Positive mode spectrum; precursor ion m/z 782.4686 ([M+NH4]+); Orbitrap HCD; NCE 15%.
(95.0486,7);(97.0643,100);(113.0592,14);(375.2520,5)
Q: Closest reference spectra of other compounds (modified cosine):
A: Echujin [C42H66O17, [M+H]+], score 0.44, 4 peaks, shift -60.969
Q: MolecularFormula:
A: C41H64O13
Q: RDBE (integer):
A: 10
Q: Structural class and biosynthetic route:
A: Terpenoids > Steroids
Q: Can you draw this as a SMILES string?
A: CC1OC(OC2C(O)CC(OC3C(O)CC(OC4CCC5(C)C(CCC6C5CCC5(C)C(C7=CC(=O)OC7)CCC65O)C4)OC3C)OC2C)CC(O)C1O
Q: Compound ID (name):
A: digitoxin
Q: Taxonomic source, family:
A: Plantaginaceae
